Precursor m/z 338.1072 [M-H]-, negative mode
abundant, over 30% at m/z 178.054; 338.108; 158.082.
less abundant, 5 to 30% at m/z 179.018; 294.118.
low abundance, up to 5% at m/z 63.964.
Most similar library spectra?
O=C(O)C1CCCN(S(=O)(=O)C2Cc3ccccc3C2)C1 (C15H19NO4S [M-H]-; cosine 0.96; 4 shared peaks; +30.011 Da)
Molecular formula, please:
C16H21NO5S
Parent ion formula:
C16H20NO5S-
Total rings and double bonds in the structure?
7
Resolved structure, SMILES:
COC1(C(=O)O)CCCN(S(=O)(=O)C2Cc3ccccc3C2)C1
Instrument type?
Bruker timsTOF Pro 2
CE:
20 eV
Collision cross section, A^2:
176.6
